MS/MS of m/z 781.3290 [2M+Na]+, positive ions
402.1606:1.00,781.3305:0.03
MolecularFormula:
C22H22FN3O2
Parent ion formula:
C44H44F2N6NaO4+
Instrument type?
Bruker timsTOF Pro 2
Collision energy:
stepped 20/40/60 eV
Collision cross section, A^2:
290.7
